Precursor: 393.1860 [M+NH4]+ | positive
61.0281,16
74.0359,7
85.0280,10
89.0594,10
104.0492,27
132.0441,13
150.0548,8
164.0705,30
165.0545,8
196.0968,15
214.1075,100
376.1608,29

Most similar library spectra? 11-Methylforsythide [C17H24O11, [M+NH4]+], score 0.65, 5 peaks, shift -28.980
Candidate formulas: C10H26N5O8P (+0.7 ppm), C11H30N5O3PS2 (-1.6 ppm), C16H25NO9 (-2.0 ppm), C11H27FN5O4PS (+4.4 ppm); 39 CHNOPSFCl formulas within 5 ppm
Give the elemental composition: C16H25NO9
Identify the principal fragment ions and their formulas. 376.1608 C16H26NO9+, 214.1075 C10H16NO4+, 196.0968 C10H14NO3+, 164.0705 C9H10NO2+, 132.0441 C8H6NO+, 104.0492 C7H6N+, 85.0280 C4H5O2+, 61.0281 C2H5O2+
Which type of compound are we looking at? Organic oxygen compounds > Organooxygen compounds
Biosynthetic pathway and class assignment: Amino acids and Peptides / Amino acid glycosides
Structural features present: alcohol, methoxy, nitrile, glycoside
Connectivity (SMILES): OC1C(OC2CC(OC)C(OC)C(O)C2=CC#N)OC(CO)C(O)C1O
Which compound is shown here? Simmondsin
In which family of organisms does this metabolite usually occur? Simmondsiaceae
Instrument: Orbitrap ID-X
CE: NCE 15/20/60 merged
